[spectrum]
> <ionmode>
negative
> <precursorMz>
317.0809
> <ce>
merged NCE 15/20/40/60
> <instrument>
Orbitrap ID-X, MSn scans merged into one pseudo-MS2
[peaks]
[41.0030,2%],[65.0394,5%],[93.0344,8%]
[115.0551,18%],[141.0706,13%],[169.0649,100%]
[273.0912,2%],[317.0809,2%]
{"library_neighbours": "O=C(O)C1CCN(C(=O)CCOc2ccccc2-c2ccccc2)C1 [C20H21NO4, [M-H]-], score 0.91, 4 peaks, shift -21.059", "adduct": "[M-H]-", "candidate_formulas": "C21H15FS (+1.0 ppm), C8H14F4N6OS (-1.3 ppm), C20H14O4 (-3.2 ppm); 38 CHNOPSFCl formulas within 5 ppm", "formula": "C20H14O4", "fragments": "169.0649 C12H9O-; 141.0706 C11H9-; 93.0344 C6H5O-", "name": "Fendizoic acid", "smiles": "O=C(O)c1ccccc1C(=O)c1ccc(O)c(-c2ccccc2)c1"}
